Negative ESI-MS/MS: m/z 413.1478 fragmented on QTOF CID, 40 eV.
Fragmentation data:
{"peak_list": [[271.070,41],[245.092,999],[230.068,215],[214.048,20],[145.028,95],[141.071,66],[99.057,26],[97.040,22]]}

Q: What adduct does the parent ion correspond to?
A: [M-H]-
Q: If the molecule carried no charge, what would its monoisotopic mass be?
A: 414.1555
Q: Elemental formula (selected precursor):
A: C23H20F3N2O2-
Q: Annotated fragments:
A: 271.070 C12H10F3N2O2-, 245.092 C11H12F3N2O-, 230.068 C10H9F3N2O-, 145.028 C7H4F3-, 141.071 C11H9-
Q: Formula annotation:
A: C23H21F3N2O2
Q: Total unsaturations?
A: 13
Q: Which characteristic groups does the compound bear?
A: amide; benzene ring; trifluoromethyl
Q: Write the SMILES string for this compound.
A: CC(NC(=O)CNC(=O)Cc1cccc2ccccc12)c1cccc(C(F)(F)F)c1
Q: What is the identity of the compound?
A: 2-[2-(naphthalen-1-yl)acetamido]-N-{1-[3-(trifluoromethyl)phenyl]ethyl}acetamide
